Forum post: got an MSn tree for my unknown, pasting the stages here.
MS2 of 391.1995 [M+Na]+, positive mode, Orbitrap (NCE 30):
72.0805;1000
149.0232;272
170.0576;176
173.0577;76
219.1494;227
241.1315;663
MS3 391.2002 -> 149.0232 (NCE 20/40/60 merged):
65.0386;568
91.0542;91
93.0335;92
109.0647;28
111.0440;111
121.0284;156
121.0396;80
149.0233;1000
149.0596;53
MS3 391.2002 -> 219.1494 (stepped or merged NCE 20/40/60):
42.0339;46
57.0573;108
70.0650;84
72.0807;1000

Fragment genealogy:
C22H28N2NaO3+ -(C9H9NaO2)-> C13H19N2O+
Q: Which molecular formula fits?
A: C22H28N2O3
Q: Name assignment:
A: Methoxyfenozide
Q: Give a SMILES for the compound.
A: COc1cccc(C(=O)NN(C(=O)c2cc(C)cc(C)c2)C(C)(C)C)c1C
